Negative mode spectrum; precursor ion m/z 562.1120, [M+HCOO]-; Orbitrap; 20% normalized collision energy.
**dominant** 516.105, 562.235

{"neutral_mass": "517.1137", "formula": "C25H14F7N5", "fragments": "516.105 C25H13F7N5-"}
